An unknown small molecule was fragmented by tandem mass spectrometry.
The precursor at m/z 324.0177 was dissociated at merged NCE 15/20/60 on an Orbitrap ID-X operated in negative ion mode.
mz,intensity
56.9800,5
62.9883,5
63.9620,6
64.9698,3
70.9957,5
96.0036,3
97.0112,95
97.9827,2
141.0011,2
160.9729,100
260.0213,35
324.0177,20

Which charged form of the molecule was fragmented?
[M-H]-
Assigned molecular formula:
C11H13F2NO4S2
Identify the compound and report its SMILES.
Cc1ccsc1S(=O)(=O)N1CCC(C(=O)O)C(F)(F)C1
